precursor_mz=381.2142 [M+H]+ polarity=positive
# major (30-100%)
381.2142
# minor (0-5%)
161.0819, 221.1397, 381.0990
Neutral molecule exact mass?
380.2073
Which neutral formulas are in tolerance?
C19H24N8O (-1.0 ppm), C16H30F2N4O2S (+3.1 ppm), C21H33ClN2S (+4.3 ppm); 24 CHNOPSFCl formulas within 5 ppm
What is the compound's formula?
C19H24N8O
Compound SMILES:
Cc1cc(N2CCOCC2)nc(N2CCN(c3ccn4nccc4n3)CC2)n1
Instrument:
Orbitrap ID-X
CE:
NCE 20%
